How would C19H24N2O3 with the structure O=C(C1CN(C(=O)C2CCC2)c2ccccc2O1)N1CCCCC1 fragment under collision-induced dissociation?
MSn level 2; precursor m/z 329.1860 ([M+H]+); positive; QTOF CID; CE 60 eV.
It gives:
Short (<5%):
69.0699 [C5H9+] 80.0494 [C5H6N+] 108.0454 [C6H6NO+] 112.1125 [C7H14N+] 120.0440 [C7H6NO+] 133.0525 [C8H7NO+] 136.0756 [C8H10NO+] 162.0554 [C9H8NO2+]
Medium (5-30%):
77.0388 [C6H5+] 79.0544 [C6H7+] 84.0807 [C5H10N+] 93.0332 [C6H5O+] 98.0963 [C6H12N+] 107.0491 [C7H7O+] 116.0492 [C8H6N+]
Tall (>30%):
86.0964 [C5H12N+] 106.0655 [C7H8N+] 134.0604 [C8H8NO+] 140.1074 [C8H14NO+]
